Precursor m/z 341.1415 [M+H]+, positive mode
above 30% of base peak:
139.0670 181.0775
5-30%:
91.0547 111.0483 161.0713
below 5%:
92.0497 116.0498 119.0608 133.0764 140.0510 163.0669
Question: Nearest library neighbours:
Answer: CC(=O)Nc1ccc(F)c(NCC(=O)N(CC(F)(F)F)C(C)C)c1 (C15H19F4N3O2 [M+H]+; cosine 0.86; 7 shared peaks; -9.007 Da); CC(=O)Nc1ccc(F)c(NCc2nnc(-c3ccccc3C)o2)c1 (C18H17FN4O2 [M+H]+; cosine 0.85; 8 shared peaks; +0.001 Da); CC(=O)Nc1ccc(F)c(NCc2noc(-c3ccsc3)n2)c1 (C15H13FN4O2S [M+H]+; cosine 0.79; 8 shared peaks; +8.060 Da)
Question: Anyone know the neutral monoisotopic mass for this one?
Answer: 340.1336
Question: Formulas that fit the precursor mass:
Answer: C15H26F2O2S2 (0.0 ppm), C18H17FN4O2 (+2.0 ppm), C13H23F2N2O4P (-6.3 ppm), C16H27Cl2FO2 (-8.8 ppm), C17H25ClN2OS (-10.0 ppm); 63 CHNOPSFCl formulas within 10 ppm
Question: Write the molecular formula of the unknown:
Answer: C18H17FN4O2
Question: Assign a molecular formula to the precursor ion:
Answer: C18H18FN4O2+
Question: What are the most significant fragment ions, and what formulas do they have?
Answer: 181.0775 C9H10FN2O+; 161.0713 C9H9N2O+; 139.0670 C7H8FN2+; 133.0764 C8H9N2+; 119.0608 C7H7N2+; 116.0498 C8H6N+; 111.0483 C6H6FN+; 91.0547 C7H7+
Question: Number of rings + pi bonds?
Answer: 12
Question: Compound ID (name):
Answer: N-(3-{[(5-benzyl-1,3,4-oxadiazol-2-yl)methyl]amino}-4-fluorophenyl)acetamide
Question: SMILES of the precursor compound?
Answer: CC(=O)Nc1ccc(F)c(NCc2nnc(Cc3ccccc3)o2)c1
Question: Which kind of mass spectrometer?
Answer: Bruker timsTOF Pro 2
Question: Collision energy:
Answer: 40 eV
Question: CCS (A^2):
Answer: 178.2
